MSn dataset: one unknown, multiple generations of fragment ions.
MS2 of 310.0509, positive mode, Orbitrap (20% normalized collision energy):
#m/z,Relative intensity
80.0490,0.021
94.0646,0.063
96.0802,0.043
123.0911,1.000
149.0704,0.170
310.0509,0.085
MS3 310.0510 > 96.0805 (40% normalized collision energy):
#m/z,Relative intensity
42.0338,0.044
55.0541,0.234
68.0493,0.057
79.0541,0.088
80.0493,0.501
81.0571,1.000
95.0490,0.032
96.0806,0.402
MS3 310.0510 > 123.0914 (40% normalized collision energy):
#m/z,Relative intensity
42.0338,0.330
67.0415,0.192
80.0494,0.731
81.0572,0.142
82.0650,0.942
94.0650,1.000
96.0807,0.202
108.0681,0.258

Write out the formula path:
C14H14Cl2N3O+ -(C8H4Cl2N2O)-> C6H10N+
C14H14Cl2N3O+ -(C7H3Cl2NO)-> C7H11N2+
What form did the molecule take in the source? [M+H-H2O]+
What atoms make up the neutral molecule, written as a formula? C14H15Cl2N3O2
Structure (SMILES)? Cn1cccc1C(O)CNC(=O)Nc1ccc(Cl)c(Cl)c1
